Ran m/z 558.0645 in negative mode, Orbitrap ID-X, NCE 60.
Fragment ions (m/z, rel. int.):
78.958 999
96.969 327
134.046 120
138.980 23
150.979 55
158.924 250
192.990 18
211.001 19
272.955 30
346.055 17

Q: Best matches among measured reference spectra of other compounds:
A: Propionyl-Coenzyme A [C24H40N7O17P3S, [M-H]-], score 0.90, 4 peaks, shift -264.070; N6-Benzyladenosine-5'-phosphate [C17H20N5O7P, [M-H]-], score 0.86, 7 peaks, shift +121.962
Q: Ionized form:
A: [M-H]-
Q: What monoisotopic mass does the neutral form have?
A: 559.0717
Q: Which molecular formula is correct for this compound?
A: C15H23N5O14P2
Q: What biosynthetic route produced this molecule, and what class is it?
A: Carbohydrates > Nucleosides
Q: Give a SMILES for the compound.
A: C(OP(=O)(O)OP(=O)(O)OCC(O)C(O)C(O)C=O)C1OC(n2cnc3c(N)ncnc32)C(O)C1O
Q: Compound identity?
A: Adenosine 5'-diphosphoribose
Q: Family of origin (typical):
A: Fabaceae
